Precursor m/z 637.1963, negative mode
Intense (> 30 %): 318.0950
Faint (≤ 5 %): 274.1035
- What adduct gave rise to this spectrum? [2M-H]-
- Neutral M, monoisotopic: 319.1020
- Chemical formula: C17H15F2NO3
- Fragment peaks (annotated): 318.0950 C17H14F2NO3-
- Instrument: Bruker timsTOF Pro 2
- Energy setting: 20 eV
- Collision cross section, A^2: 251.2
